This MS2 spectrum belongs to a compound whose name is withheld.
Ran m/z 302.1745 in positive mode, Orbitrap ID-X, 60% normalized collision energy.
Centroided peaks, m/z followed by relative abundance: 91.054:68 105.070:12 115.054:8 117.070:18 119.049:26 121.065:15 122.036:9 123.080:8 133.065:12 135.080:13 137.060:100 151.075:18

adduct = [M+H]+
formula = C18H23NO3
smiles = COC1=CCC2=C(CCNC2Cc2ccc(O)c(OC)c2)C1
